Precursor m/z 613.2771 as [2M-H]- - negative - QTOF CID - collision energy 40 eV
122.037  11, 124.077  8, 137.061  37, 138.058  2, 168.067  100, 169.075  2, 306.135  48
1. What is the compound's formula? C16H21NO5
2. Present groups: carboxylic acid, amide, methoxy, benzene ring, pyrrolidine
3. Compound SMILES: O(CCC(=O)N1CCC(C(=O)O)C1)c1ccc(C)cc1OC
4. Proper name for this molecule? 1-[3-(2-methoxy-4-methylphenoxy)propanoyl]pyrrolidine-3-carboxylic acid
